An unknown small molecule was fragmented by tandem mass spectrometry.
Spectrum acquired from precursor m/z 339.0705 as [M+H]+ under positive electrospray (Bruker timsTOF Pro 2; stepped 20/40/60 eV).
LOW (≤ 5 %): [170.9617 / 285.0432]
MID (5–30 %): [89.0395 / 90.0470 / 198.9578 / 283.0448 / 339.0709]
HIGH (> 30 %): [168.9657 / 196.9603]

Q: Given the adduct [M+H]+, what is the neutral mass? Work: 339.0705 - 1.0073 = 338.0632 Da.
Elemental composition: C15H19BrN2O2, +0.7 ppm, RDBE 7.
Subformula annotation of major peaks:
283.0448 C12H16BrN2O+, loss of C3H4O
196.9603 C8H6BrO+, loss of C7H14N2O
168.9657 C7H6Br+, loss of C8H14N2O2
90.0470 C7H6+, loss of C8H14BrN2O2
89.0395 C7H5+, loss of C8H15BrN2O2
Confirmed: CCC(=O)N1CCN(C(=O)c2cc(C)cc(Br)c2)CC1 (C15H19BrN2O2).
